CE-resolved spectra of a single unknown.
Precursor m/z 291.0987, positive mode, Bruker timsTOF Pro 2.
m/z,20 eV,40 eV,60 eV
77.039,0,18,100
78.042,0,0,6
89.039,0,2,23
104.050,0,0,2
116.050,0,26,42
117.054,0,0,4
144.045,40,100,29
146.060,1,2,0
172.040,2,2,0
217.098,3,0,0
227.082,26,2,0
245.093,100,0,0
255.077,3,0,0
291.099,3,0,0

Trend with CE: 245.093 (C13H13N2O3+) dominant early, 77.039 (C6H5+) dominant late.
1. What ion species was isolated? [M+H]+
2. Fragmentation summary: 245.093 C13H13N2O3+; 227.082 C13H11N2O2+; 144.045 C9H6NO+; 116.050 C8H6N+; 77.039 C6H5+
3. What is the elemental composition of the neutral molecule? C14H14N2O5
4. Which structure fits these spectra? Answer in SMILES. n1oc(C(=O)NCC(C)(O)C(=O)O)cc1-c1ccccc1
